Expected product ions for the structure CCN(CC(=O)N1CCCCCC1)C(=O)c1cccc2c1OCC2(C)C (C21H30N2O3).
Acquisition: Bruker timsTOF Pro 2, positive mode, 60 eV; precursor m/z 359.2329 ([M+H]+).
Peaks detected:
77.037   3, 91.053   3, 105.033   10, 133.029   88, 147.045   6, 175.076   100.
